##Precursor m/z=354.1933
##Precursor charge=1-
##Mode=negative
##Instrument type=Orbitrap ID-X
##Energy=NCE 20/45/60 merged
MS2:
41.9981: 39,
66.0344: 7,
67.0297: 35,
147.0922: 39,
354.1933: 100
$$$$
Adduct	[M-H]-
Neutral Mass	355.2008
Formula	C19H25N5O2
Fragments	147.0922 C9H11N2-; 67.0297 C3H3N2-; 66.0344 C4H4N-; 41.9981 CNO-
Diagnostic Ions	41.9981 = cyanate
Smiles	C1CC1c1nc(C)c(C(=O)NC2CC(Cn3cccn3)CC2O)c(C)n1
